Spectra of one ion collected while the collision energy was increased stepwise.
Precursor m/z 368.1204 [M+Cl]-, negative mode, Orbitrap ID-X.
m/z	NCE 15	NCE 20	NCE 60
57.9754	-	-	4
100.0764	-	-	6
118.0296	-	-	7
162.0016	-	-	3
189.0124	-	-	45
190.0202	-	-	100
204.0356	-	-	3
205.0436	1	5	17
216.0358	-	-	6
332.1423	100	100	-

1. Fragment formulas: 332.1423 C17H22N3O2S-; 205.0436 C10H9N2OS-; 189.0124 C9H5N2OS-
2. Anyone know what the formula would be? C17H23N3O2S
3. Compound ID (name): N-(2-((5-(4-methoxyphenyl)-1H-imidazol-2-yl)thio)ethyl)pivalamide
4. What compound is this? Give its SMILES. COc1ccc(-c2cnc(SCCNC(=O)C(C)(C)C)[nH]2)cc1
